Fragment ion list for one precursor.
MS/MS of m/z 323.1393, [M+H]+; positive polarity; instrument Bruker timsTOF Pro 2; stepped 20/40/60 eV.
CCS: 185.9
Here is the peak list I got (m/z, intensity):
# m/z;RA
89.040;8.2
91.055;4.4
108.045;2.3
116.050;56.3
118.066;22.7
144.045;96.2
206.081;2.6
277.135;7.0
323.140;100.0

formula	C19H18N2O3
smiles	CC(C)(C(=O)O)c1ccc(NC(=O)c2ccc3[nH]ccc3c2)cc1
